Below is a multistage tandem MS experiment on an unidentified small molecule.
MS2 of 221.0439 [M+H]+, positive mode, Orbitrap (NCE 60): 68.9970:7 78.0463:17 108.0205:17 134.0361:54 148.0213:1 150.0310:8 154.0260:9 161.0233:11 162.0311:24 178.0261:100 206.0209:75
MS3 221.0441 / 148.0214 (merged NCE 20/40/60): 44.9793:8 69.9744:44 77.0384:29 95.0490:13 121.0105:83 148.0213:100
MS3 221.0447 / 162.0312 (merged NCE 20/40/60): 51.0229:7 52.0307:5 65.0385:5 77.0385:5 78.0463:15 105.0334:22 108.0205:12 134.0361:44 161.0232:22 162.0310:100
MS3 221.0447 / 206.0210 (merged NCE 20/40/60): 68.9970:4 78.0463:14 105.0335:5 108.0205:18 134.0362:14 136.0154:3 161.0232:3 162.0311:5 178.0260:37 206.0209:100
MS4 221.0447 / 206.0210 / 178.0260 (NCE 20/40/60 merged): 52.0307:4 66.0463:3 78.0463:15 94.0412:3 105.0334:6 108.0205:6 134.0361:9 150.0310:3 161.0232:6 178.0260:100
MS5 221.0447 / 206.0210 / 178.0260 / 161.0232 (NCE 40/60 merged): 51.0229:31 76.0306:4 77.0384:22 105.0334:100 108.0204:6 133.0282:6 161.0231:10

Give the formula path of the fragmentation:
C11H9O5+, minus C2H3O2 gives C9H6O3+
C11H9O5+, minus CH3 gives C10H6O5+, minus CO gives C9H6O4+, minus HO gives C9H5O3+
1. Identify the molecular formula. C11H8O5
2. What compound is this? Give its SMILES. COc1cccc2oc(C(=O)O)cc(=O)c12
3. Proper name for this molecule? 5-METHOXY-4-OXO-4H-CHROMENE-2-CARBOXYLIC ACID
